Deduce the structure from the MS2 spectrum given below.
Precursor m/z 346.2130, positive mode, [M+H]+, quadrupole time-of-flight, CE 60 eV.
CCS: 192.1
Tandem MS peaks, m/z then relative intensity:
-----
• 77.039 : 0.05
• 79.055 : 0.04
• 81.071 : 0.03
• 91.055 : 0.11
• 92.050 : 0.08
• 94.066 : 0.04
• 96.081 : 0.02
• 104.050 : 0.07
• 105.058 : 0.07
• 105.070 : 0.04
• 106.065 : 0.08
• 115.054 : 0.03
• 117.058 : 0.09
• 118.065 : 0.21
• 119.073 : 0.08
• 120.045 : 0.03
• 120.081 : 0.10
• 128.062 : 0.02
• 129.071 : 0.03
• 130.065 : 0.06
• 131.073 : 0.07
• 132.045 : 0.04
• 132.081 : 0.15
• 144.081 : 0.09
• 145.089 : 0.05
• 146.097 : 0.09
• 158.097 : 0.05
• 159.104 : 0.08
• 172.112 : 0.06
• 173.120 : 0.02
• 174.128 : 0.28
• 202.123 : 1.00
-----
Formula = C19H27N3O3
Groups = amide; methoxy; aniline nitrogen; benzene ring
Smiles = C(=O)(c1ccc(N2CCCCCC2)cc1)N1CC(NC(=O)COC)C1
Name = N-{1-[4-(azepan-1-yl)benzoyl]azetidin-3-yl}-2-methoxyacetamide
